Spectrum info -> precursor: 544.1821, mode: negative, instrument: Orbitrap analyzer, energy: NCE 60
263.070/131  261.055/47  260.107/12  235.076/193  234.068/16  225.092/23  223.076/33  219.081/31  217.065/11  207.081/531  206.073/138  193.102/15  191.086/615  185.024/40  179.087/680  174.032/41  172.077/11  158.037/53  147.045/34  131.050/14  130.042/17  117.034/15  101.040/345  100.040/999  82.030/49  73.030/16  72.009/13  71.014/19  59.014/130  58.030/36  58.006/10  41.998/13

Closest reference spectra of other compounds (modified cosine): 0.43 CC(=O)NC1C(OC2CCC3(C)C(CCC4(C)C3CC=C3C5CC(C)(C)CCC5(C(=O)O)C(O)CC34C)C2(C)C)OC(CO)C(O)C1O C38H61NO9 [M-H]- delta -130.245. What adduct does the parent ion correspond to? [M+HCOO]-. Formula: C26H29NO9. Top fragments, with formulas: 263.070 C17H11O3-; 235.076 C16H11O2-; 207.081 C15H11O-; 206.073 C15H10O-; 191.086 C15H11-; 179.087 C14H11-; 101.040 C8H5-; 100.040 C4H6NO2-. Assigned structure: OC1C(COC)OC(OC2OC(=O)C(C(O)c3ccccc3)=C2c2ccccc2)C(NC(C)=O)C1O.
